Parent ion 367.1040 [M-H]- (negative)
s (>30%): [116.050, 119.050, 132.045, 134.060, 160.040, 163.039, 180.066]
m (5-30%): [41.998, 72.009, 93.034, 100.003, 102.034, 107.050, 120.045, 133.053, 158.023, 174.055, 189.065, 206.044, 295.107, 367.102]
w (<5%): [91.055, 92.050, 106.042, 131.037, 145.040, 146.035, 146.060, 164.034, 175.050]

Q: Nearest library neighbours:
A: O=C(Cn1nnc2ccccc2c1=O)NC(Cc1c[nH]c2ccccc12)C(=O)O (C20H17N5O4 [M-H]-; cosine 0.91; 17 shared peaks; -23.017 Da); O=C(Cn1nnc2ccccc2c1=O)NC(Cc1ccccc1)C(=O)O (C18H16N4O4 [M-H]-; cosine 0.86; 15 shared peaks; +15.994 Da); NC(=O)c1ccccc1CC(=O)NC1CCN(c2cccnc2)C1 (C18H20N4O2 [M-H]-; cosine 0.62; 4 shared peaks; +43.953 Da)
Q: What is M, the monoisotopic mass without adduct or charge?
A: 368.1121
Q: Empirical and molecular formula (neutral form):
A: C18H16N4O5
Q: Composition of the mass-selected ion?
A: C18H15N4O5-
Q: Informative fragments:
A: 41.998 = cyanate
Q: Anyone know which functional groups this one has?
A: carboxylic acid, amide, phenol, benzene ring
Q: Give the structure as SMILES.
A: c1cc(O)ccc1CC(NC(=O)Cn1nnc2ccccc2c1=O)C(=O)O
Q: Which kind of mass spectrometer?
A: Orbitrap ID-X, MSn scans merged into one pseudo-MS2
Q: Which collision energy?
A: merged NCE 20/30/40/60
